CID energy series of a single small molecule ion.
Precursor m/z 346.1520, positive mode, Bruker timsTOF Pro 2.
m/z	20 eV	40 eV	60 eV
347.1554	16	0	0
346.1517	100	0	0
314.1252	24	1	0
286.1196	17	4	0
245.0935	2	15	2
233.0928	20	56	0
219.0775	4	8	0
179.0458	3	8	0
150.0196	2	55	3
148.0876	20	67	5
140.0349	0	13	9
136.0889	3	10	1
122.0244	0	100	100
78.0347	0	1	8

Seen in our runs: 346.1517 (C16H20N5O4+) tops the low-energy scan, 122.0244 (C6H4NO2+) tops the high-energy scan.
What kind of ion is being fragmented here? [M+H]+
Label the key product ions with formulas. 314.1252 C15H16N5O3+, 233.0928 C12H13N2O3+, 150.0196 C7H4NO3+, 148.0876 C8H10N3+, 136.0889 C7H10N3+, 122.0244 C6H4NO2+
Predicted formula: C16H19N5O4
Connectivity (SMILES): c1(C(=O)N2CCCCC2c2n[nH]c(COC)n2)ccc(C(=O)O)cn1
